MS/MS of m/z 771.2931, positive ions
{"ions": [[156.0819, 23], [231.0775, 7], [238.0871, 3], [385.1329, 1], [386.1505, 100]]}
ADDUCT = [2M+H]+
FORMULA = C23H19N3O3
FRAGMENTS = 386.1505 C23H20N3O3+; 238.0871 C15H12NO2+; 231.0775 C12H11N2O3+; 156.0819 C11H10N+
SMILES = O=C1CN(C(=O)C2CC(=O)N(c3cccc4ccccc34)C2)c2ccccc2N1
INSTRUMENT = Bruker timsTOF Pro 2
COLLISION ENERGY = 40 eV
CCS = 264.6
